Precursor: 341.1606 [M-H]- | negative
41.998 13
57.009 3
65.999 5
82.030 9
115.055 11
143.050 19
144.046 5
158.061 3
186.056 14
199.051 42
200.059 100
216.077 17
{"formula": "C18H22N4O3", "precursor_ion": "C18H21N4O3-", "fragments": "216.077 C11H10N3O2-, 200.059 C11H8N2O2-, 199.051 C11H7N2O2-, 186.056 C11H8NO2-, 143.050 C10H7O-, 82.030 C4H4NO-, 65.999 C3NO-, 41.998 CNO-", "groups": "amide; urea; benzene ring", "smiles": "Cc1onc(-c2ccccc2)c1C(=O)NNC(=O)NC1CCCCC1", "name": "N-cyclohexyl-2-[(5-methyl-3-phenylisoxazol-4-yl)carbonyl]hydrazinecarboxamide", "instrument": "Orbitrap ID-X, MSn scans merged into one pseudo-MS2", "collision_energy": "stepped or merged NCE 20/30/40/60"}
